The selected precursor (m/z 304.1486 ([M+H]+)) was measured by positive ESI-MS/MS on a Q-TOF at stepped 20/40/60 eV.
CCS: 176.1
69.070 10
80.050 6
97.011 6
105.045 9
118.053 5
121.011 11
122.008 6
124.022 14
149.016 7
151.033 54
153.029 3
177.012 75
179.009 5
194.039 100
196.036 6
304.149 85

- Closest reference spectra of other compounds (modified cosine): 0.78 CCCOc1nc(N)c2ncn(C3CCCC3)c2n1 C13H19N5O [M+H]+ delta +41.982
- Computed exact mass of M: 303.1405
- Candidate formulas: C16H21N3OS (+2.6 ppm), C18H19F2NO (-7.1 ppm), C13H25N3OS2 (-8.5 ppm); 29 CHNOPSFCl formulas within 10 ppm
- Best-fit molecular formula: C16H21N3OS
- Key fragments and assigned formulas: 194.039 C8H8N3OS+; 177.012 C8H5N2OS+; 151.033 C7H7N2S+; 149.016 C7H5N2S+; 124.022 C6H6NS+; 122.008 C6H4NS+; 80.050 C5H6N+; 69.070 C5H9+
- Groups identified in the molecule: amide; thiophene; pyrazole
- SMILES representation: CC1CCC(NC(=O)c2ccc(-c3cc[nH]n3)s2)C(C)C1
